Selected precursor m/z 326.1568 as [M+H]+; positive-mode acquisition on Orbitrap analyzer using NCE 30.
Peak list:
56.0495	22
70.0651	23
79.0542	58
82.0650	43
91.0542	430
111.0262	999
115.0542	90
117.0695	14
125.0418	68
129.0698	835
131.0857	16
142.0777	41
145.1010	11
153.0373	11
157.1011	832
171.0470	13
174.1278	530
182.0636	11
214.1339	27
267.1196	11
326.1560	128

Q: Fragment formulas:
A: 174.1278 C12H16N+; 157.1011 C12H13+; 129.0698 C10H9+; 125.0418 C7H9S+; 115.0542 C9H7+; 111.0262 C6H7S+; 91.0542 C7H7+; 79.0542 C6H7+
Q: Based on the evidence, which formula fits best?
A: C20H23NOS
Q: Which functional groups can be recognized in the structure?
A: amide; benzene ring; thiophene
Q: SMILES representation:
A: Cc1ccsc1CCC(=O)N1CC2(CC(c3ccccc3)C2)C1
